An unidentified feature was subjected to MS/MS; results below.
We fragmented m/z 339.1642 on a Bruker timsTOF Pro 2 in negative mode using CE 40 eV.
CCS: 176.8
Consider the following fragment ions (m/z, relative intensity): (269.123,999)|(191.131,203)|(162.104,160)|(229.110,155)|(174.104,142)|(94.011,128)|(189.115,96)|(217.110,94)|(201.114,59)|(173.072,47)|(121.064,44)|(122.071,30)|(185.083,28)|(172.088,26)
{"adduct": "[M-H]-", "formula": "C16H22F2N4O2", "smiles": "O=C(N1CCCC(c2n[nH]c(C3CC3)n2)C1)C(F)(F)C1(O)CCC1"}
